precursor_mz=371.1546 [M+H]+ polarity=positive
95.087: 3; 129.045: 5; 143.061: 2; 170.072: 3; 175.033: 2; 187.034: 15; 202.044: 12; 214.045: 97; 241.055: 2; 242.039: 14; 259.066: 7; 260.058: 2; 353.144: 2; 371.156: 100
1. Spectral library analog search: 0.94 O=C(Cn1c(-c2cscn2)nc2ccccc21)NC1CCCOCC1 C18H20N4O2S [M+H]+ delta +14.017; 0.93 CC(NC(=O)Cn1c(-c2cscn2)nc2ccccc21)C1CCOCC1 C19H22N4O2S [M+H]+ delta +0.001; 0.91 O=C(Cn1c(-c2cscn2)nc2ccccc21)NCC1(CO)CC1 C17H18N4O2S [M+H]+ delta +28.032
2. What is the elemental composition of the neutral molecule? C19H22N4O2S
3. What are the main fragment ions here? 259.066 C12H11N4OS+, 242.039 C12H8N3OS+, 214.045 C11H8N3S+, 202.044 C10H8N3S+, 129.045 C8H5N2+
4. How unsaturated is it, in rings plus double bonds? 11
5. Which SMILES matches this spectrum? O=C(Cn1c(-c2cscn2)nc2ccccc21)NC1CCCCC1CO
6. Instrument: Bruker timsTOF Pro 2
7. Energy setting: stepped 20/40/60 eV
8. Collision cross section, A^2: 187.9
